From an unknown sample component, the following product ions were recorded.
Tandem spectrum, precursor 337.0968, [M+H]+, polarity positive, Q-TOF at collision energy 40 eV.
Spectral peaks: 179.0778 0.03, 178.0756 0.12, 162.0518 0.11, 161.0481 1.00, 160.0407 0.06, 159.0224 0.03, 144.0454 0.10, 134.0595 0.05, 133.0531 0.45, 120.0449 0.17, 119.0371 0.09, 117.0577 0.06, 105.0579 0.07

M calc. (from [M+H]+): 337.0968 - 1.0073 = 336.0895 Da
Accurate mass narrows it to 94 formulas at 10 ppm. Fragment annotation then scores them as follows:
C12H10F2N8O2 +0.1 ppm, 100%
C14H13F5N2O2 -0.6 ppm, 100%
C14H16N4O4S +0.9 ppm, 100%
C15H12N8S -3.1 ppm, 100%
C9H11F3N8O3 -3.3 ppm, 100%
Both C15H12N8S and C14H16N4O4S rationalize the MS/MS pattern to the same extent, and the correct formula is C14H16N4O4S (+0.9 ppm, RDBE 9).
Explaining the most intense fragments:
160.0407 C9H6NO2+, loss of C5H11N3O2S
159.0224 C5H7N2O2S+, loss of C9H10N2O2
144.0454 C9H6NO+, loss of C5H11N3O3S
120.0449 C7H6NO+, loss of C7H11N3O3S
117.0577 C8H7N+, loss of C6H10N3O4S
105.0579 C7H7N+, loss of C7H10N3O4S
The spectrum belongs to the C14H16N4O4S compound Cc1n[nH]c(C)c1S(=O)(=O)N1CC(C(N)=O)Oc2ccccc21.
This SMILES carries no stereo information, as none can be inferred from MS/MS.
